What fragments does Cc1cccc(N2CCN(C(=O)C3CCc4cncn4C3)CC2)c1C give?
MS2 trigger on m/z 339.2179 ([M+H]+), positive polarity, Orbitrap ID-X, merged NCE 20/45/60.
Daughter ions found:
mass 70.0650, h 419
mass 94.0650, h 141
mass 104.0493, h 86
mass 121.0759, h 327
mass 132.0806, h 128
mass 145.0885, h 72
mass 146.0963, h 82
mass 148.1119, h 179
mass 149.0708, h 106
mass 160.1120, h 270
mass 188.1307, h 160
mass 339.2177, h 1000
